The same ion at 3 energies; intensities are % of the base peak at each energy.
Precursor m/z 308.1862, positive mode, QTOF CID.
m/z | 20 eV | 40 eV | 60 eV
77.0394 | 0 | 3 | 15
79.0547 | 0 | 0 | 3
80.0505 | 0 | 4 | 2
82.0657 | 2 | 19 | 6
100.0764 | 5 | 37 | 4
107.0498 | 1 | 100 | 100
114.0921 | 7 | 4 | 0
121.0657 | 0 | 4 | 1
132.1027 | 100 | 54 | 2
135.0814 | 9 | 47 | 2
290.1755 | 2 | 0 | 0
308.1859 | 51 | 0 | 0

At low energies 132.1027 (C6H14NO2+) dominates the spectrum; 107.0498 (C7H7O+) does so at high energies.
adduct	[M+H]+
fragments	135.0814 C9H11O+; 132.1027 C6H14NO2+; 107.0498 C7H7O+; 100.0764 C5H10NO+; 82.0657 C5H8N+; 77.0394 C6H5+
formula	C17H25NO4
name	3-(4-ethoxyphenyl)-1-[(2S,4R)-2-(hydroxymethyl)-4-methoxypyrrolidin-1-yl]propan-1-one
smiles	CCOc1ccc(CCC(=O)N2CC(OC)CC2CO)cc1
